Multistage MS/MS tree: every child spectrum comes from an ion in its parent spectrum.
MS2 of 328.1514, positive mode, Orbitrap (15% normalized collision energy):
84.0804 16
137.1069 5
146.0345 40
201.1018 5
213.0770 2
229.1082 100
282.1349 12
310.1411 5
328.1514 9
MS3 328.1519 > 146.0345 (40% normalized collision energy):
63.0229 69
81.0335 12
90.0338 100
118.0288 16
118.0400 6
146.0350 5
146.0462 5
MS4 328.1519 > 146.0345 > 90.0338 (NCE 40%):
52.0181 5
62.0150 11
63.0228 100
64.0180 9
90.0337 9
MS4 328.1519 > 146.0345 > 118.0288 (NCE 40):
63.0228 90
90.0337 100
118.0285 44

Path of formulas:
C15H18N7O2+ -(C8H14N4O)-> C7H4N3O+ -(CN2O)-> C6H4N+
C15H18N7O2+ -(C8H14N4O)-> C7H4N3O+ -(N2)-> C7H4NO+
1. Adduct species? [M+H]+
2. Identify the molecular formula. C15H17N7O2
3. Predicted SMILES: O=C(c1ccc2n[nH]nc2c1)N1CCCC(n2cc(CO)nn2)C1
